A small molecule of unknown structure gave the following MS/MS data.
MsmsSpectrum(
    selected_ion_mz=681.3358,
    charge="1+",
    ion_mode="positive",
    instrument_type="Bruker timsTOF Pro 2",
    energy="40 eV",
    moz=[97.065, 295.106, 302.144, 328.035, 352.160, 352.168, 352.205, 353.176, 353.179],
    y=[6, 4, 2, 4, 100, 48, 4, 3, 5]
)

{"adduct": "[2M+Na]+", "formula": "C18H23N3O3", "smiles": "COC(=O)C(Cc1ccccc1)NC(=O)C(C)n1nc(C)cc1C", "name": "methyl (2S)-2-[2-(3,5-dimethyl-1H-pyrazol-1-yl)propanamido]-3-phenylpropanoate"}
